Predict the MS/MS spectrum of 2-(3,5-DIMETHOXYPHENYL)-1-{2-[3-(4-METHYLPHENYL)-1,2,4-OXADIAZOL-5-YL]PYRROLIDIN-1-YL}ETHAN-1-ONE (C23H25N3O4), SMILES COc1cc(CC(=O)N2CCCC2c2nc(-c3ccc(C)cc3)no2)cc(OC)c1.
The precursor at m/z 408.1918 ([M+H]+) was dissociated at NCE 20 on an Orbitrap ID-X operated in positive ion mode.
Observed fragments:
• 70.065  100 (C4H8N+)
• 151.075  2 (C9H11O2+)
• 179.070  2 (C10H11O3+)
• 230.129  17 (C13H16N3O+)
• 248.128  33 (C14H18NO3+)
• 276.123  3
• 408.191  7 (C23H26N3O4+)
